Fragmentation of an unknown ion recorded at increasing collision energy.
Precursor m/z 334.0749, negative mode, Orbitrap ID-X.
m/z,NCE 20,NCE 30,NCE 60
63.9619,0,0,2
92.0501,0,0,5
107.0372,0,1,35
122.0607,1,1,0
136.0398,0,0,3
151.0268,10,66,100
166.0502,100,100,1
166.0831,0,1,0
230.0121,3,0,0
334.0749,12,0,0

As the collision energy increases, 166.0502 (C8H8NO3-) gives way to 151.0268 (C7H5NO3-) as the dominant ion.
Adduct: [M-H]-
Fragments: 166.0502 C8H8NO3-, 151.0268 C7H5NO3-, 107.0372 C6H5NO-
Formula: C16H17NO5S
Smiles: COc1ccc(C(=O)O)cc1NS(=O)(=O)CCc1ccccc1
